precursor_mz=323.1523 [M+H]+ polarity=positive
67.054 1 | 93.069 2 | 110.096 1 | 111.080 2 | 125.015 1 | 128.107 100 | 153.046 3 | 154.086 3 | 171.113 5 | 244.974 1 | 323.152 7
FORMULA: C17H23ClN2O2
FRAGMENTS: 171.113 C8H15N2O2+, 154.086 C8H12NO2+, 153.046 C9H10Cl+, 128.107 C7H14NO+
SMILES: CCC(NC(=O)N1C2CCC1C(CO)C2)c1ccc(Cl)cc1
NAME: N-[1-(4-chlorophenyl)propyl]-2-(hydroxymethyl)-7-azabicyclo[2.2.1]heptane-7-carboxamide
INSTRUMENT: Orbitrap ID-X
COLLISION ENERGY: NCE 20
